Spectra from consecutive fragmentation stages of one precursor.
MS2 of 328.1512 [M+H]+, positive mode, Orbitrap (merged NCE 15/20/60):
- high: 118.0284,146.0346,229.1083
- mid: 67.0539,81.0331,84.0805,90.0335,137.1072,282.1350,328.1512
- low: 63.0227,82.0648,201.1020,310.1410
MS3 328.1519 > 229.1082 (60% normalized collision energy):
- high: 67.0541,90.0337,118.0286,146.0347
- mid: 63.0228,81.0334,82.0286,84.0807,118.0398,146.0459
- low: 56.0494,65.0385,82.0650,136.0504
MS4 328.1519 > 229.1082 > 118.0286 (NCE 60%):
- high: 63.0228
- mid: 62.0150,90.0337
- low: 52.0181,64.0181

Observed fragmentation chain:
C15H18N7O2+ -(C3H5N3O)-> C12H13N4O+
1. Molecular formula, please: C15H17N7O2
2. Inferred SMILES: O=C(c1ccc2n[nH]nc2c1)N1CCCC(n2cc(CO)nn2)C1
